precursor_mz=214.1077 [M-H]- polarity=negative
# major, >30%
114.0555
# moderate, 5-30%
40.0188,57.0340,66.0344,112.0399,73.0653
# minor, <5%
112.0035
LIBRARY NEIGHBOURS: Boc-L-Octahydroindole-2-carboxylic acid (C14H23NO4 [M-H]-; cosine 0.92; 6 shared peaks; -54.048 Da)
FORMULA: C10H17NO4
FRAGMENTS: 114.0555 C5H8NO2-, 112.0399 C5H6NO2-, 66.0344 C4H4N-, 57.0340 C3H5O-, 40.0188 C2H2N-
SMILES: CC(C)(C)OC(=O)N1CCCC1C(=O)O
NAME: N-Boc-D-proline
INSTRUMENT: Orbitrap ID-X
COLLISION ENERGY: 60% (normalized)
